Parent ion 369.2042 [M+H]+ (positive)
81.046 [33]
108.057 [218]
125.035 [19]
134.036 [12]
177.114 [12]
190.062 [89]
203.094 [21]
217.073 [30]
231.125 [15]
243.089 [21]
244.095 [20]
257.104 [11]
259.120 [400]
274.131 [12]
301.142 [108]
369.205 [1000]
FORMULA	C19H24N6O2
SMILES	CC(C)c1nnc2ccc(NC(=O)CCc3nc(C4CCCC4)no3)cn12
INSTRUMENT	Bruker timsTOF Pro 2
COLLISION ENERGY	20/40/60 eV combined
CCS	195.9
